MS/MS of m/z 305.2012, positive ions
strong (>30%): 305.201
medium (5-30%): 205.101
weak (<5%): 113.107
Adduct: [M+H]+
Candidate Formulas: C21H24N2 (-0.1 ppm), C11H22F2N8 (+1.2 ppm), C18H25FN2O (-3.8 ppm); 6 CHNOPSFCl formulas within 5 ppm
Formula: C21H24N2
Precursor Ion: C21H25N2+
Rdbe: 11
Smiles: CN1CCN(CC2c3ccccc3C=Cc3ccccc32)CC1
Instrument: Orbitrap ID-X
Collision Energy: 20% (normalized)
